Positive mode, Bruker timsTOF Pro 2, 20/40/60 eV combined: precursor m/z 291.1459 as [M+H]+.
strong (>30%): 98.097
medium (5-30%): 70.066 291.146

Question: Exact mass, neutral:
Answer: 290.1379
Question: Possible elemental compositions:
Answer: C14H18N4O3 (+2.5 ppm), C12H23N2O4P (-3.2 ppm), C10H22F3N2O2P (+5.3 ppm), C9H18F4N4O2 (+7.0 ppm); 19 CHNOPSFCl formulas within 10 ppm
Question: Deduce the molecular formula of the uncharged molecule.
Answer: C14H18N4O3
Question: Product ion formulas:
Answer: 98.097 C6H12N+, 70.066 C4H8N+
Question: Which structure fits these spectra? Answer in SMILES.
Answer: CN1CCCCC1C(=O)NCc1noc(-c2ccco2)n1
